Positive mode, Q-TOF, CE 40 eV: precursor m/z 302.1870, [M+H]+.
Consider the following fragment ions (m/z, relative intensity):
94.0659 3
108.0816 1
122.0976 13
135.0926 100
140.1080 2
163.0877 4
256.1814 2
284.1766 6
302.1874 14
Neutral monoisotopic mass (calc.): 301.1790
Formula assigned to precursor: C17H24N3O2+
List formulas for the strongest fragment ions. 284.1766 C17H22N3O+, 163.0877 C9H11N2O+, 135.0926 C8H11N2+, 122.0976 C8H12N+
What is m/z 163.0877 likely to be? C9H11N2O+
Which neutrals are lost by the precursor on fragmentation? H2O (water) to 284.1766
What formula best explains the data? C17H23N3O2
How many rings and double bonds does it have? 8
Identify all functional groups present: amide, alcohol, pyrrolidine, pyrazole
Give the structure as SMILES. Cn1cc2c(n1)CCCC2C(=O)N1CC2CC3CC2C1C3O
Name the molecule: 4-(2-methyl-4,5,6,7-tetrahydro-2H-indazole-4-carbonyl)-4-azatricyclo[4.2.1.0,3,7]nonan-2-ol
